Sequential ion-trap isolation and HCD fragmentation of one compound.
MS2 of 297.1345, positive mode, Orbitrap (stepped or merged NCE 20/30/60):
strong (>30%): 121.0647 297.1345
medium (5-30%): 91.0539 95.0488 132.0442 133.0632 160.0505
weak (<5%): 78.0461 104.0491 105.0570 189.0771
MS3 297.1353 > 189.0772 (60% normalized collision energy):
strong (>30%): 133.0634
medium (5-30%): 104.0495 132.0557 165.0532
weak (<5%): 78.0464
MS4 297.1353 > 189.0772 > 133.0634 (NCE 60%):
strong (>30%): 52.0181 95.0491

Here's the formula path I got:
C16H17N4O2+ -(C7H8O)-> C9H9N4O+ -(C2H2NO)-> C7H7N3+
ADDUCT: [M+H]+
FORMULA: C16H16N4O2
CLASS: Organoheterocyclic compounds > Benzotriazoles
NAME: N-[(4-METHOXYPHENYL)METHYL]-1-METHYL-1H-1,2,3-BENZOTRIAZOLE-5-CARBOXAMIDE
SMILES: n1nc2cc(C(=O)NCc3ccc(OC)cc3)ccc2n1C
